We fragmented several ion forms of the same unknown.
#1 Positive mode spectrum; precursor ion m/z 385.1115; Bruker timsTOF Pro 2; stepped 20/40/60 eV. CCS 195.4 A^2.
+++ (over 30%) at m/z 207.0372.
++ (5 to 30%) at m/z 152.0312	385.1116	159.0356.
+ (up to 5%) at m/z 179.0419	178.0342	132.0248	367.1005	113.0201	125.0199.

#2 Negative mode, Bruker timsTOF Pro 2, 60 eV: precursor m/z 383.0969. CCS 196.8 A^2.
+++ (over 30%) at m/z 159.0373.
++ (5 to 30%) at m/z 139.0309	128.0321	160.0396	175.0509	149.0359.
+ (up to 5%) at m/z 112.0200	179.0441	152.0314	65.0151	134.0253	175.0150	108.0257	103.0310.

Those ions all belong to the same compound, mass 384.1042 from 385.1115 as [M+H]+; 384.1042 from 383.0969 as [M-H]-.
What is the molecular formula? C19H14F2N4O3. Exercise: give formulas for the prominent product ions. from the [M+H]+ precursor, 207.0372 C10H5F2N2O+, 179.0419 C9H5F2N2+, 178.0342 C9H4F2N2+, 159.0356 C9H4FN2+. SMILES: CC1Oc2ccc(NC(=O)c3ccn(-c4ccc(F)cc4F)n3)cc2NC1=O.
